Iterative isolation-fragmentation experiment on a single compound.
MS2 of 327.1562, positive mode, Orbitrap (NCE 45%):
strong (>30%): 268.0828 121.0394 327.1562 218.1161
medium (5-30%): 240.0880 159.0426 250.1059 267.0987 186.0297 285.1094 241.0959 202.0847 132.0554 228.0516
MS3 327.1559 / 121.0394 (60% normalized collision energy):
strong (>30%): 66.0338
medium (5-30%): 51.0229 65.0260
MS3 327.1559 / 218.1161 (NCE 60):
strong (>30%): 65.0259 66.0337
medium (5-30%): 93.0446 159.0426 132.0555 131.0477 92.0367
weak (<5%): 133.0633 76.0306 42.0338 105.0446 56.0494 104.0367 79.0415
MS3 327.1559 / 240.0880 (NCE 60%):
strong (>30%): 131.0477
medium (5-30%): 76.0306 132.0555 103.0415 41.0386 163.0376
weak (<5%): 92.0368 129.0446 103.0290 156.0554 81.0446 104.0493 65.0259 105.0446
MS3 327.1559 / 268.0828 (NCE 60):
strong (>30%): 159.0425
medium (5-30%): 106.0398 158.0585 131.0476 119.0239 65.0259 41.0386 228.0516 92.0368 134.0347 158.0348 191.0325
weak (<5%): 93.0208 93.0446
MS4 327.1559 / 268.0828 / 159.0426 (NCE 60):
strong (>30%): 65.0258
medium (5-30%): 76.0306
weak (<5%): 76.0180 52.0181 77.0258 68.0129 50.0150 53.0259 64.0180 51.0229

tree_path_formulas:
C16H19N6O2+, minus C5H5N2O gives C11H14N4O+
C16H19N6O2+, minus C4H9NO gives C12H10N5O+
C16H19N6O2+, minus C3H9N gives C13H10N5O2+, minus C5H5N2O gives C8H5N3O+
{"adduct": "[M+H]+", "formula": "C16H18N6O2", "smiles": "CC(C)NC(=O)Cc1nnc2cc(-c3nc(C4CC4)no3)ccn12", "name": "2-[7-(3-CYCLOPROPYL-1,2,4-OXADIAZOL-5-YL)-[1,2,4]TRIAZOLO[4,3-A]PYRIDIN-3-YL]-N-(PROPAN-2-YL)ACETAMIDE"}
